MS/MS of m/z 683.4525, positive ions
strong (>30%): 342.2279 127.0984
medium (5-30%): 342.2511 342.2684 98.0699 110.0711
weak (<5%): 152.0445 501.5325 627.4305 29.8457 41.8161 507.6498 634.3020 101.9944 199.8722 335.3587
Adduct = [2M+H]+
Formula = C19H27N5O
Fragments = 342.2279 C19H28N5O+; 127.0984 C5H11N4+; 110.0711 C5H8N3+; 98.0699 C4H8N3+
Smiles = CCn1cnnc1CNC(=O)NCC1CCC(c2ccccc2)CC1
Instrument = Bruker timsTOF Pro 2
Collision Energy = 20/40/60 eV combined
Ccs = 262.3
